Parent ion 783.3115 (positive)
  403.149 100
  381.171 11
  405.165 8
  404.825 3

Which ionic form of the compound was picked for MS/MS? [2M+Na]+
From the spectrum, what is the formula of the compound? C19H20N6O3
MS2 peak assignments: 403.149 C19H20N6NaO3+
Instrument: Bruker timsTOF Pro 2
Collision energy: 60 eV
Collision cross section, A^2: 274.3
